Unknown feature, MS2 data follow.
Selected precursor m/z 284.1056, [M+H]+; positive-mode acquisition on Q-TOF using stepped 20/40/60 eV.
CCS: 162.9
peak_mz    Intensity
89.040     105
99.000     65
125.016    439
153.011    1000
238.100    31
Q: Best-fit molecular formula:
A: C14H18ClNO3
Q: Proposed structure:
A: Cc1cccc(C(=O)NC(CC(C)C)C(=O)O)c1Cl
